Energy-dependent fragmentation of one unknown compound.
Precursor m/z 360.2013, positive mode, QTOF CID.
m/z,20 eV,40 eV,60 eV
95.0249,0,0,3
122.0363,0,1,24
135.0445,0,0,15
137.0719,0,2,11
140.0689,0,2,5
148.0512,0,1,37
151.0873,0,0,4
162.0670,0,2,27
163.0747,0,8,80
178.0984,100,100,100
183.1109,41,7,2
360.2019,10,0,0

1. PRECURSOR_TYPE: [M+H]+
2. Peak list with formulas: 183.1109 C7H14F3N2+, 178.0984 C9H12N3O+, 162.0670 C8H8N3O+, 148.0512 C7H6N3O+, 137.0719 C7H9N2O+, 122.0363 C5H4N3O+
3. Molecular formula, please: C16H24F3N5O
4. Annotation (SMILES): CC(N1CCN(C(=O)Nc2cnc(C(C)(C)C)nc2)CC1)C(F)(F)F
